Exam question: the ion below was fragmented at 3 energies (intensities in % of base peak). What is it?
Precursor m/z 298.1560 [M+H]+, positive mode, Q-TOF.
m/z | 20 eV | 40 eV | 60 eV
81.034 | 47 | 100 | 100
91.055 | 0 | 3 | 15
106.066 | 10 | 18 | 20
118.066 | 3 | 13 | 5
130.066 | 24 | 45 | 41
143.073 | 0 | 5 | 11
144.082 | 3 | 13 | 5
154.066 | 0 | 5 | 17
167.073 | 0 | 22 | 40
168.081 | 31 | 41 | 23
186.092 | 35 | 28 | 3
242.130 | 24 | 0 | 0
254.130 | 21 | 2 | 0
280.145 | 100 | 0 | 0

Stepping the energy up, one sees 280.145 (C17H18N3O+) lose its lead to 81.034 (C5H5O+).
Question: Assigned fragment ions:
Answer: 280.145 C17H18N3O+; 254.130 C15H16N3O+; 186.092 C12H12NO+; 168.081 C12H10N+; 167.073 C12H9N+; 154.066 C11H8N+; 144.082 C10H10N+; 143.073 C10H9N+
Question: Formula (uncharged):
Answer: C17H19N3O2
Question: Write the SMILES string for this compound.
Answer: c1(CN(CC(=O)N(C)CCC#N)c2ccccc2)ccco1
